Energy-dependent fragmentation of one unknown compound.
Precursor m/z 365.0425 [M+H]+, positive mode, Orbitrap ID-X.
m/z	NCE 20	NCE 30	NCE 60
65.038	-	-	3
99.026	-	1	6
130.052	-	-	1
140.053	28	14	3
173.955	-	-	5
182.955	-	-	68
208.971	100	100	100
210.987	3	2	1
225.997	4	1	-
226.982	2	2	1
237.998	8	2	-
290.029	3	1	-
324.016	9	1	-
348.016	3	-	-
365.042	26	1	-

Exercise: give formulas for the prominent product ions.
208.971 C8H6BrN2+, 140.053 C7H10NS+
Which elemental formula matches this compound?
C15H17BrN4S
Structure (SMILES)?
c1cc(Br)cc2nc(CNCCc3sc(C)nc3C)cn12
